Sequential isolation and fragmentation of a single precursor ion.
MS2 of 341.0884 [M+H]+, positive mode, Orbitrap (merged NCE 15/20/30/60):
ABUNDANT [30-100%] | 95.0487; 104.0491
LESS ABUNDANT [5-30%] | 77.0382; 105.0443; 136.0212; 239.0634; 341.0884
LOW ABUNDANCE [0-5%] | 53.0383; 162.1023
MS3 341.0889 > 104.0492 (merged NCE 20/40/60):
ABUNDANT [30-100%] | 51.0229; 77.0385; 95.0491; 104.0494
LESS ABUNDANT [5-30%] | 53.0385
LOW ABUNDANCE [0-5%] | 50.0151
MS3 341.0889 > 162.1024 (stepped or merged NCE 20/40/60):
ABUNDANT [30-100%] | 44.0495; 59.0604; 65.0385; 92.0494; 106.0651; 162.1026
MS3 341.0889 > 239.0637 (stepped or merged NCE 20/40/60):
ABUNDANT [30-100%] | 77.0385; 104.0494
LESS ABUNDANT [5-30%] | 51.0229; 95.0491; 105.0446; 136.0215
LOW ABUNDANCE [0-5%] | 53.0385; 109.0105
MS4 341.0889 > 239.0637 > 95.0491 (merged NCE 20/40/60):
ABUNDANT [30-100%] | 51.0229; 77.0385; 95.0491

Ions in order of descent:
C17H17N4S2+ -(C10H11N3S2)-> C7H6N+
C17H17N4S2+ -(C3H6N2S)-> C14H11N2S+
Identify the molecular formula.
C17H16N4S2
Putative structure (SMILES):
CN(C)N=C1SC(=Nc2ccccc2)C(=Nc2ccccc2)S1
